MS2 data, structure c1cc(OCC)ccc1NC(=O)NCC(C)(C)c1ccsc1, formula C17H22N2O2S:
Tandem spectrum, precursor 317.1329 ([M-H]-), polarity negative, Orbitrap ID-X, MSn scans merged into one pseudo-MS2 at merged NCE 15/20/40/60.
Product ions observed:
+ [≤ 5 %] | 41.9984 [CNO-],317.1323 [C17H21N2O2S-]
++ [5–30 %] | 44.9980,136.0760 [C8H10NO-],180.0487 [C9H10NOS-]
+++ [> 30 %] | 107.0375 [C6H5NO-]
